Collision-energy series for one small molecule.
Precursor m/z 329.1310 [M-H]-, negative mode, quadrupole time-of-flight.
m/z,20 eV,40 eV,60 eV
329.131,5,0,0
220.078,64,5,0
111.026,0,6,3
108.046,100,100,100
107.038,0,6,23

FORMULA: C18H19FN2O3
SMILES: Cc1cnccc1OC1CCN(C(=O)c2c(O)cccc2F)CC1
